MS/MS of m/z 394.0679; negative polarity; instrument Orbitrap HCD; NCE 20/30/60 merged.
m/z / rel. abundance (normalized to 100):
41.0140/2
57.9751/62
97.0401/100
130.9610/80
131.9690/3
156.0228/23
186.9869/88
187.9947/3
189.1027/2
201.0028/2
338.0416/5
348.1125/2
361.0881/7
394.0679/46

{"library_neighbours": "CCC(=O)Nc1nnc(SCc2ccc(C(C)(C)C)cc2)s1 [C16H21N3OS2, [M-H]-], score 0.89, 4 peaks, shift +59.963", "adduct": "[M-H]-", "candidate_formulas": "C13H18ClF4NO6 (-1.8 ppm), C13H19F5NO3PS (+2.1 ppm), C20H17N3O2S2 (-2.6 ppm), C19H16ClF2NO4 (+4.0 ppm); 91 CHNOPSFCl formulas within 5 ppm", "formula": "C20H17N3O2S2", "fragments": "338.0416 C17H12N3OS2-, 187.9947 C5H6N3OS2-, 156.0228 C5H6N3OS-, 130.9610 C2HN3S2-", "rdbe": "14", "name": "N-(5-{[2-(9H-fluoren-2-yl)-2-oxoethyl]sulfanyl}-1,3,4-thiadiazol-2-yl)propanamide", "smiles": "CCC(=O)Nc1nnc(SCC(=O)c2ccc3c(c2)Cc2ccccc2-3)s1"}
